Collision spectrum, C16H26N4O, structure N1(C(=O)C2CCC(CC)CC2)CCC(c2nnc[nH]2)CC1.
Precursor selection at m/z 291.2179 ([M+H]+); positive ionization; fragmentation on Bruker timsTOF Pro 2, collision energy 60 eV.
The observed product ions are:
151.0986 : 100 / 153.1143 : 66 / 136.0877 : 58 / 110.0724 : 40 / 108.0561 : 36 / 124.0874 : 27 / 82.0653 : 22 / 96.0559 : 22
